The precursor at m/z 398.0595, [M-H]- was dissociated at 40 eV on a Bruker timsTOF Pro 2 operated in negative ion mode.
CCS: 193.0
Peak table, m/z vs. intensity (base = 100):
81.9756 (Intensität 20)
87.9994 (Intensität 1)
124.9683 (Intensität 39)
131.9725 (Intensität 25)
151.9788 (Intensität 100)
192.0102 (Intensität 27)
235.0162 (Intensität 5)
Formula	C17H13F4N3O2S
Smiles	CCC(NC(=O)c1cc(-c2cccc(F)c2)no1)c1nc(C(F)(F)F)cs1
